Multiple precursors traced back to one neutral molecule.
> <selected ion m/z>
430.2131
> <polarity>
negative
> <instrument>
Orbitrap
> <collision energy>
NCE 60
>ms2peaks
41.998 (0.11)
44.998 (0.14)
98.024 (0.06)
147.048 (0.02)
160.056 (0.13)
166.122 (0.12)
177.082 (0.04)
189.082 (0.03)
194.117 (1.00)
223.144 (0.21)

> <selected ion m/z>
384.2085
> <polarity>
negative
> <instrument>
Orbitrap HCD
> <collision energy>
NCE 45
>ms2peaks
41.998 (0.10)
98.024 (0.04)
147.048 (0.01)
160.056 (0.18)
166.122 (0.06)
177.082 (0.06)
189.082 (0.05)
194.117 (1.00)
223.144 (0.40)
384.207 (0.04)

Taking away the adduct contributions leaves 385.2149 from 430.2131 as [M+HCOO]-, 385.2158 from 384.2085 as [M-H]-.
- Top-ranked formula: C22H28FN3O2
- Fragment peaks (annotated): from the [M-H]- precursor, 223.144 C12H19N2O2-, 194.117 C11H16NO2-, 166.122 C10H16NO-, 160.056 C10H7FN-, 41.998 CNO-
- So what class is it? Indoles and derivatives / Indoles
- Propose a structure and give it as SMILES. O=C(NC1CCCCCC1)C1CC(=O)N(CCc2c[nH]c3ccc(F)cc23)C1
